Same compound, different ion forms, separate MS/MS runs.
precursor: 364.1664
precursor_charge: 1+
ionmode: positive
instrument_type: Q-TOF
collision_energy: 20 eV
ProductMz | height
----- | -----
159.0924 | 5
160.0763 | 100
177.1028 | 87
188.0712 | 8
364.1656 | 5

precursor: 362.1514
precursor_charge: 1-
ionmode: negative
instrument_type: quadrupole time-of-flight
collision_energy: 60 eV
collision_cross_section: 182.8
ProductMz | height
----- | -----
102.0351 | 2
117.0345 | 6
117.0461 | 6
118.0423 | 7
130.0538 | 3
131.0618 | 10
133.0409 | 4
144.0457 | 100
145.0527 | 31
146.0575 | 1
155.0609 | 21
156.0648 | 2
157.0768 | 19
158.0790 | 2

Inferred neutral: 363.1591 from 364.1664 as [M+H]+, 363.1587 from 362.1514 as [M-H]-
- What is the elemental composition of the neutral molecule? C21H21N3O3
- Top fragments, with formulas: from the [M-H]- precursor, 157.0768 C10H9N2-, 155.0609 C10H7N2-, 144.0457 C9H6NO-, 131.0618 C8H7N2-, 117.0461 C7H5N2-
- Structural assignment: COc1ccc2[nH]cc(CC(=O)Nc3ccccc3N3CCCC3=O)c2c1
- Best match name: 2-(5-methoxy-1H-indol-3-yl)-N-[2-(2-oxopyrrolidin-1-yl)phenyl]acetamide
